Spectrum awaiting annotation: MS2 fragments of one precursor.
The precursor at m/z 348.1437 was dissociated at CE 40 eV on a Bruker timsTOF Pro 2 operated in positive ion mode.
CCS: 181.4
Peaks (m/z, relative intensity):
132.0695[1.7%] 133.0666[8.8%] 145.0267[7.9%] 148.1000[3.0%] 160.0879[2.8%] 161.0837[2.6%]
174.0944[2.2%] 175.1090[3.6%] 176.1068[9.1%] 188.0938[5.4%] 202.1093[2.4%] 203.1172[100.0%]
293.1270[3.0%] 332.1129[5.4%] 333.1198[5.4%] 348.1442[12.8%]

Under [M+H]+, neutral M equals 348.1437 - 1.0073 = 347.1364 Da.
Within 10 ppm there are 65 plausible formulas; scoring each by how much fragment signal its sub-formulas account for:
C12H22FN7S2 +0.6 ppm, 93%
C9H23FN5O6P -1.7 ppm, 92%
C17H16F3N5 +1.9 ppm, 91%
Fragment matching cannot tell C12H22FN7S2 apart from C17H16F3N5; the correct formula is C17H16F3N5 (+1.9 ppm, RDBE 11).
Consistent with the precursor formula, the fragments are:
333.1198 C16H14F3N5+, loss of a methyl radical (CH3)
332.1129 C16H13F3N5+, loss of CH4
203.1172 C10H13N5+, loss of C7H4F3
188.0938 C9H10N5+, loss of C8H7F3
145.0267 C7H4F3+, loss of C10H13N5
Likely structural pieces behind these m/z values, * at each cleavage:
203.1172 *Nc1cccc(-n2cnc(N(C)C)n2)c1
145.0267 *Cc1cc(F)c(F)c(F)c1
This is N,N-dimethyl-1-(3-{[(3,4,5-trifluorophenyl)methyl]amino}phenyl)-1H-1,2,4-triazol-3-amine (C17H16F3N5): c1(NCc2cc(F)c(F)c(F)c2)cccc(-n2cnc(N(C)C)n2)c1
